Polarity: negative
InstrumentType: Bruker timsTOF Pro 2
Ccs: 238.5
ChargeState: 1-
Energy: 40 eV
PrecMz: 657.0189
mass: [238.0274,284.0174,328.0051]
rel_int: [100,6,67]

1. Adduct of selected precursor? [2M-H]-
2. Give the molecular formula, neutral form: C13H12ClNO5S
3. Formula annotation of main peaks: 328.0051 C13H11ClNO5S-, 238.0274 C11H9ClNO3-
4. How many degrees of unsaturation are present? 8
5. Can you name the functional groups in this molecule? carboxylic acid, amide, thioether, benzene ring, aryl chloride
6. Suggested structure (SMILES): O=C(NC1(C(=O)O)CCSC1)c1cc(Cl)c2c(c1)OCO2
